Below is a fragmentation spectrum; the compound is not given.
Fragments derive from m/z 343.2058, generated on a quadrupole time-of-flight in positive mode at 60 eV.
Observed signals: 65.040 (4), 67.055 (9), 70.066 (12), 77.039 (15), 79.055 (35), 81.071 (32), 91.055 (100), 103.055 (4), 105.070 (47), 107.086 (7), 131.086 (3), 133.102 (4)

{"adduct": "[M+H]+", "formula": "C17H30N2O3S", "smiles": "CC(C)NS(=O)(=O)C1CCN(C(=O)C2CC2C2CCCCC2)C1"}
